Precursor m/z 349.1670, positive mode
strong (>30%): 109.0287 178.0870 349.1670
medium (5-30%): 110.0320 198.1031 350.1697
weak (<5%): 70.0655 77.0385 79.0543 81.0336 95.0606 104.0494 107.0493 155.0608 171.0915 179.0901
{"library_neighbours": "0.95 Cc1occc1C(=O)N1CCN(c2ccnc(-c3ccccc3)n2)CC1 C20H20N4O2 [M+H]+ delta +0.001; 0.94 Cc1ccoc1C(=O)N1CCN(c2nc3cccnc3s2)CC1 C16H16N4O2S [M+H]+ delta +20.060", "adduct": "[M+H]+", "candidate_formulas": "C15H23F3N4S (+0.5 ppm), C9H23ClF2N8O2 (-1.0 ppm), C20H20N4O2 (+3.2 ppm), C13H17FN10O (+7.6 ppm), C9H22F2N6O6 (+8.1 ppm); 59 CHNOPSFCl formulas within 10 ppm", "formula": "C20H20N4O2", "fragments": "198.1031 C12H12N3+, 178.0870 C10H12NO2+, 109.0287 C6H5O2+", "groups": "amide, benzene ring, piperazine, furan, pyrimidine", "smiles": "Cc1ccoc1C(=O)N1CCN(c2ccnc(-c3ccccc3)n2)CC1", "instrument": "Bruker timsTOF Pro 2", "collision_energy": "20/40/60 eV combined", "ccs": "189.2"}
